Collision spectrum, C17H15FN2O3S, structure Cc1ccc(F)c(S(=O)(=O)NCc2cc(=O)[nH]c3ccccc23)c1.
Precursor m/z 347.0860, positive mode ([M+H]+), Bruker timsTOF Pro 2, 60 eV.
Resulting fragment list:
109.0451 10
117.0579 10
118.0651 18
128.0497 100
130.0656 34
145.0529 8
145.0769 15
146.0609 17
154.0528 10
155.0606 70
172.0633 18
173.0715 54
CCS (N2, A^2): 181.9
